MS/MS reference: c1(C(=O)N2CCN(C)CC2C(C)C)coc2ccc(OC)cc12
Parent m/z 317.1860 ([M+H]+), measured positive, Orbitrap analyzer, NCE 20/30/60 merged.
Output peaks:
| m/z | rel. int. |
|---|---|
| 119.049 | 146 |
| 141.139 | 51 |
| 147.044 | 255 |
| 160.016 | 104 |
| 175.039 | 999 |
| 218.082 | 30 |
| 317.186 | 201 |
